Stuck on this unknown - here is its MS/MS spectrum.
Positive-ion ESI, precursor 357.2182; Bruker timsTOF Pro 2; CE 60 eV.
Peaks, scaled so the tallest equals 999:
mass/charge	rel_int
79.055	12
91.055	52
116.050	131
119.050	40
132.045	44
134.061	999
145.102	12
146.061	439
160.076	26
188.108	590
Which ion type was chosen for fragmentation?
[M+H]+
Looking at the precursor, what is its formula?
C21H29N2O3+
Which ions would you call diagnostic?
91.055 = benzyl/tropylium
Molecular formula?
C21H28N2O3
Structure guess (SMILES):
c1cccc2c1CN(C(C(=O)N1CCC(O)C13CCCC3)C(C)C)C2=O
